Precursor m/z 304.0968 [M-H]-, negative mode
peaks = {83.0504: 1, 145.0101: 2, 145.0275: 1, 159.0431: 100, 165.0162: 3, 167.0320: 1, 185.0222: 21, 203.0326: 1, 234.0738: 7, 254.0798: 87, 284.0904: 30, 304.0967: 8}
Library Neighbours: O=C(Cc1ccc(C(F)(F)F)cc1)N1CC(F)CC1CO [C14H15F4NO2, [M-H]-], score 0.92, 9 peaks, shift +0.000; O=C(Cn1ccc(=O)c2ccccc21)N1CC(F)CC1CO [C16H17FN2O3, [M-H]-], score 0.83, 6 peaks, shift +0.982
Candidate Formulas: C14H15F4NO2 (+0.6 ppm), C11H19N3O5S (-1.5 ppm), C14H18F3NOS (-6.7 ppm), C16H16FNO4 (-7.4 ppm), C13H21FNO2PS (+8.6 ppm); 46 CHNOPSFCl formulas within 10 ppm
Formula: C14H15F4NO2
Fragments: 284.0904 C14H13F3NO2-; 254.0798 C13H11F3NO-; 234.0738 C13H10F2NO-; 185.0222 C9H4F3O-; 159.0431 C8H6F3-
Neutral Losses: FH (hydrogen fluoride) to 284.0904
Smiles: O=C(Cc1cccc(C(F)(F)F)c1)N1CC(F)CC1CO
Name: 1-[(2S,4S)-4-fluoro-2-(hydroxymethyl)pyrrolidin-1-yl]-2-[3-(trifluoromethyl)phenyl]ethan-1-one
Instrument: Bruker timsTOF Pro 2
Collision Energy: stepped 20/40/60 eV
Ccs: 166.3
